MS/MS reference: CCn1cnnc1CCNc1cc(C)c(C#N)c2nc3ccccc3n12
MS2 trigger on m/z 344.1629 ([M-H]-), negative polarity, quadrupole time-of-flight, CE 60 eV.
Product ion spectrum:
# S over 30%
82.0410 [C3H4N3-] 156.0566 206.0726 [C13H8N3-] 233.0829 [C14H9N4-]
# M 5 to 30%
180.0570 193.0641 [C12H7N3-] 194.0716 [C12H8N3-] 219.0673 [C13H7N4-] 221.0831 [C13H9N4-] 232.0742 [C14H8N4-]
# W up to 5%
179.0616 [C12H7N2-] 192.0562 [C12H6N3-]
